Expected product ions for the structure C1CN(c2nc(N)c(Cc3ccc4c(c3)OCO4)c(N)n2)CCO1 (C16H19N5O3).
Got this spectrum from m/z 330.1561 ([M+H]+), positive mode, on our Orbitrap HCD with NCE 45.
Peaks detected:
208.1193; 100 (C9H14N5O+)
164.0931; 27 (C7H10N5+)
330.1561; 26 (C16H20N5O3+)
135.0441; 24 (C8H7O2+)
286.1299; 10 (C14H16N5O2+)
96.0556; 3
